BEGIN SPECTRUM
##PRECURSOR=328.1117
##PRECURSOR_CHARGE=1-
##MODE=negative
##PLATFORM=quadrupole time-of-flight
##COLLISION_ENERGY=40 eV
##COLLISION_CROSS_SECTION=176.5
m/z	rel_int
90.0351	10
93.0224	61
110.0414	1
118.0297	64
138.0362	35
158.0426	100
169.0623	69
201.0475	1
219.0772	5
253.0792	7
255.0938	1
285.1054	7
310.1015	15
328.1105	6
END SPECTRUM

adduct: [M-H]-
neutral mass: 329.1187
formula: C14H17F2N3O4
fragments: 169.0623 C7H9N2O3-, 158.0426 C7H6F2NO-, 118.0297 C7H4NO-
groups: amide, pyridine
smiles: NC(=O)C1(NC(=O)c2ccnc(OCC(F)F)c2)CCOCC1
name: N-(4-carbamoyloxan-4-yl)-2-(2,2-difluoroethoxy)pyridine-4-carboxamide
